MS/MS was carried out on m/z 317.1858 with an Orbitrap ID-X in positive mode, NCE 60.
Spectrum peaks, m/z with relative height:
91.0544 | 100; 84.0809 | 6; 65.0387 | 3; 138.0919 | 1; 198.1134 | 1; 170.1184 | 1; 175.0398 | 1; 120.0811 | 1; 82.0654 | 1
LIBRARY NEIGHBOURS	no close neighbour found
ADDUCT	[M+H]+
CANDIDATE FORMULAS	C18H24N2O3 (-0.5 ppm), C8H22F2N8O3 (+0.7 ppm), C15H25FN2O4 (-4.1 ppm); 14 CHNOPSFCl formulas within 5 ppm
FORMULA	C18H24N2O3
RDBE	8
SMILES	COC1CCCN(C(=O)C2CC(=O)N(Cc3ccccc3)C2)C1
